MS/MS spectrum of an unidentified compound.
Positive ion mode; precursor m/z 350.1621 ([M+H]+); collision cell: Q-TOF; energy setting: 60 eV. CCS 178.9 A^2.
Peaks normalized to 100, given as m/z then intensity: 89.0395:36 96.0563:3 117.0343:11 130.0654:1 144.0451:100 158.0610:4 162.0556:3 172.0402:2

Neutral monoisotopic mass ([M+H]+): 350.1621 - 1.0073 = 349.1548 Da
formula_candidates=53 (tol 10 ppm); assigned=C19H19N5O2; error=+2.7 ppm; rdbe=13
Proposed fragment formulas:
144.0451 C9H6NO+, loss of C10H14N4O
96.0563 C4H6N3+, loss of C15H14N2O2
These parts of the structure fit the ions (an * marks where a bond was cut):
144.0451 *c1cc2ccccc2c(=O)[nH]1
96.0563 *Nc1cccnn1
Compound: O=C(c1cc2ccccc2c(=O)[nH]1)N1CCC(Nc2cccnn2)CC1; Formula: C19H19N5O2
